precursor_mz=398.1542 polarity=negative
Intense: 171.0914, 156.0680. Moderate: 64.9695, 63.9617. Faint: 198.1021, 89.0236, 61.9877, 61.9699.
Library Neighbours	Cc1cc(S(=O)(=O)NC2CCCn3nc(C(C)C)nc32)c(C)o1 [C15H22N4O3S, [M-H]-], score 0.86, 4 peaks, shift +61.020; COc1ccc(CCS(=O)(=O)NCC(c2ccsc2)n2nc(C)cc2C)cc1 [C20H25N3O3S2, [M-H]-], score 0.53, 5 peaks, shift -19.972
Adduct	[M-H]-
Candidate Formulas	C21H25N3O3S (-0.5 ppm), C18H29ClF3NOS (+1.1 ppm), C10H25ClF3N7O4 (+1.5 ppm), C11H26N7O7P (-4.1 ppm), C12H26ClN7O6 (-4.6 ppm); 55 CHNOPSFCl formulas within 5 ppm
Formula	C21H25N3O3S
Rdbe	11
Groups	methoxy; sulfonamide; benzene ring; pyrazole
Smiles	n1(C)nccc1-c1ccc(CCNS(=O)(=O)CCc2ccc(OC)cc2)cc1
Instrument	Orbitrap ID-X
Collision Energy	60% (normalized)
